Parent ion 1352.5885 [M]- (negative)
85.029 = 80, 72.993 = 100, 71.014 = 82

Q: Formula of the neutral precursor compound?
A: C62H96O32
Q: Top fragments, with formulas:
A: 85.029 C4H5O2-; 72.993 C2HO3-; 71.014 C3H3O2-
Q: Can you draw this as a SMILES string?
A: CC(=O)OC1C(C)OC(OC(=O)C23CCC4(C)C(=CCC5C6(C)CC(O)C(OC7OC(C(=O)O)C(O)C(O)C7O)C(C)(C(=O)O)C6CCC54C)C2CC(C)(C)CC3O)C(OC2OC(C)C(O)C(OC3OC(CO)C(O)C(O)C3O)C2O)C1OC1OC(CO)C(O)C(O)C1O
Q: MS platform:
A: Orbitrap ID-X
Q: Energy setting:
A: 60% (normalized)
